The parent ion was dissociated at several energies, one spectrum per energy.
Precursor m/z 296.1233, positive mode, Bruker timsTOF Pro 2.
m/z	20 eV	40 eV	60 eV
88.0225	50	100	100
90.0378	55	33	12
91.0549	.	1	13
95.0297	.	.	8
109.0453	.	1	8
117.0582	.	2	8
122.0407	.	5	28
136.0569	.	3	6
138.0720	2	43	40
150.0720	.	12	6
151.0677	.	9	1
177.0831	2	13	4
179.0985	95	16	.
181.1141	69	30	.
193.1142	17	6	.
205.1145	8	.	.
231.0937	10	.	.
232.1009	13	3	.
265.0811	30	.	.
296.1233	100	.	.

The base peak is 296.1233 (C14H19FN3OS+) when the collision energy is low and 88.0225 (C3H6NS+) when it is high.
Adduct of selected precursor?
[M+H]+
Q: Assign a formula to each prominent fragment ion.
265.0811 C13H14FN2OS+, 232.1009 C13H13FN2O+, 193.1142 C11H14FN2+, 181.1141 C10H14FN2+, 179.0985 C10H12FN2+, 177.0831 C10H10FN2+, 150.0720 C9H9FN+, 138.0720 C8H9FN+
Which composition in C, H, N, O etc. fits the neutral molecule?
C14H18FN3OS
Identified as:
1-(2-fluorophenyl)-4-[(4S)-1,3-thiazolidine-4-carbonyl]piperazine
Structure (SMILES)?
O=C(C1CSCN1)N1CCN(c2ccccc2F)CC1
